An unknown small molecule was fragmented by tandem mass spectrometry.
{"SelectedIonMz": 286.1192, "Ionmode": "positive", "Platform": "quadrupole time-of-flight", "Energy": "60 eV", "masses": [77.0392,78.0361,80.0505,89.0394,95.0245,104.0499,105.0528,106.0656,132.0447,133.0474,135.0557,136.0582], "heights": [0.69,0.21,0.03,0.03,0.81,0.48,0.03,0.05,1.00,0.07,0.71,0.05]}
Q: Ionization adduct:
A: [M+H]+
Q: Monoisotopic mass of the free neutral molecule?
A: 285.1113
Q: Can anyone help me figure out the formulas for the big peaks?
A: 135.0557 C7H7N2O+, 132.0447 C8H6NO+, 106.0656 C7H8N+, 104.0499 C7H6N+, 95.0245 C4H3N2O+, 89.0394 C7H5+, 78.0361 C5H4N+, 77.0392 C6H5+
Q: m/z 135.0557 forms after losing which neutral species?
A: C8H9NO2
Q: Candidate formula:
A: C15H15N3O3
Q: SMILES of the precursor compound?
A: O=C(O)Cc1cccc(NC(=O)c2cnn(C3CC3)c2)c1
